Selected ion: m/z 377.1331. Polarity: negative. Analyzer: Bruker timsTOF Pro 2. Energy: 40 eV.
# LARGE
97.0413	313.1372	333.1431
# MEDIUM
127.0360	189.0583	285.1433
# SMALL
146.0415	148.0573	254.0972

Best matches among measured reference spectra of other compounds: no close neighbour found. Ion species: [M-H]-. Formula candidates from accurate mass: C15H27F4O2PS (-0.5 ppm), C19H20F2N2O4 (+3.3 ppm), C13H29F2N2O2PS2 (+7.3 ppm); 128 CHNOPSFCl formulas within 10 ppm. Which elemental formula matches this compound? C19H20F2N2O4. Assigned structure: C1C2CCC(CC1(O)Cc1ccc(F)cc1F)N2Cc1nc(C(=O)O)co1.
